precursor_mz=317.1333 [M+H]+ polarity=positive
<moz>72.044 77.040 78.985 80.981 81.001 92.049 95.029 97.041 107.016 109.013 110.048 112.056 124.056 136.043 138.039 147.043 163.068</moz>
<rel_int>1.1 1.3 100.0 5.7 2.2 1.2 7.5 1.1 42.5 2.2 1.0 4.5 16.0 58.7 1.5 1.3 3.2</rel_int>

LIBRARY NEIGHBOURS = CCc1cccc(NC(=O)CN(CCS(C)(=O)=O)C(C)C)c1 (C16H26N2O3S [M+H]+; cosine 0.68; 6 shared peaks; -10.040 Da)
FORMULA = C14H21FN2O3S
SMILES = CS(=O)(=O)CCN(CC(=O)Nc1ccc(F)cc1)C(C)C
INSTRUMENT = Bruker timsTOF Pro 2
COLLISION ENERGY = 60 eV
CCS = 171.6
